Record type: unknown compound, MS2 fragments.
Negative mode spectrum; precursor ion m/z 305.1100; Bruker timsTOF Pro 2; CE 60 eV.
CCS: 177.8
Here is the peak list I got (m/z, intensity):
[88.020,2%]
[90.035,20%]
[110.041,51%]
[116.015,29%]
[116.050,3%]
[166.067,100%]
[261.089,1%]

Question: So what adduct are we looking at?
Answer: [M-H]-
Question: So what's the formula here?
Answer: C19H15FN2O
Question: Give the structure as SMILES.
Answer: Cc1c(C(=O)Nc2cccc(F)c2)cccc1-c1ccccn1
